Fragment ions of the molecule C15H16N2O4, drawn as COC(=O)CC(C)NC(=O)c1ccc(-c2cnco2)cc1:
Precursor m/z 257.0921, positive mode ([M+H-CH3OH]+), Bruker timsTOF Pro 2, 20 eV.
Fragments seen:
strong (>30%): 172.0398 [C10H6NO2+]
medium (5-30%): 189.0674 [C10H9N2O2+] 69.0325 [C4H5O+]
